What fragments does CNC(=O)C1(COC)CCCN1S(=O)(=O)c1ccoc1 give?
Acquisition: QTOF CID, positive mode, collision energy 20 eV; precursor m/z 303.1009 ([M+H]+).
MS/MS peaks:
# m/z,Relative
114.0919,100
244.0644,76
214.0537,32
112.0763,22
303.1014,15
271.0753,14
113.0838,9
98.0608,8
111.0447,6
212.0386,5
